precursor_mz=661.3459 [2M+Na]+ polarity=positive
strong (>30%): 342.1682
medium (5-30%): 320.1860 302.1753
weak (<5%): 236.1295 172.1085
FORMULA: C18H25NO4
PRECURSOR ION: C36H50N2NaO8+
FRAGMENTS: 342.1682 C18H25NNaO4+, 302.1753 C18H24NO3+
RDBE: 7
NAME: 2-[(2,2-dimethyl-2,3-dihydro-1-benzofuran-7-yl)oxy]-N-{[1-(hydroxymethyl)cyclopropyl]methyl}-N-methylacetamide
SMILES: CN(CC1(CO)CC1)C(=O)COc1cccc2c1OC(C)(C)C2
INSTRUMENT: Bruker timsTOF Pro 2
COLLISION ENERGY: 40 eV
CCS: 253.1
